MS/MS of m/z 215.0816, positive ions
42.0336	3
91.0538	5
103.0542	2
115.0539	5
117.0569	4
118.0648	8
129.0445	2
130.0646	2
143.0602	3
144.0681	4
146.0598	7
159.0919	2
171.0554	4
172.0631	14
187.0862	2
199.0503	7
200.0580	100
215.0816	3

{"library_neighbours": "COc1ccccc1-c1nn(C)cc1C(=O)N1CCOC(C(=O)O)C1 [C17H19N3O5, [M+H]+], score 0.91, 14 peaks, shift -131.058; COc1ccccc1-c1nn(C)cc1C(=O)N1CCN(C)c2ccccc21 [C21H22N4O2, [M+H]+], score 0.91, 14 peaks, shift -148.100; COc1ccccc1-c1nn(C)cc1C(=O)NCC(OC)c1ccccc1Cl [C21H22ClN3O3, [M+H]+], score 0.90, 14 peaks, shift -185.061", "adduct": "[M+H-H2O]+", "candidate_formulas": "C12H12N2O3 (+0.4 ppm), C9H16ClF3O (+3.1 ppm), C7H15F3N2OS (-3.6 ppm), C8H16F3O2P (+3.8 ppm); 8 CHNOPSFCl formulas within 5 ppm", "formula": "C12H12N2O3", "fragments": "200.0580 C11H8N2O2+, 199.0503 C11H7N2O2+, 172.0631 C10H8N2O+", "rdbe": "8", "name": "3-(2-methoxyphenyl)-1-methyl-1H-pyrazole-4-carboxylic acid", "smiles": "COc1ccccc1-c1nn(C)cc1C(=O)O", "instrument": "Orbitrap ID-X", "collision_energy": "45% (normalized)"}
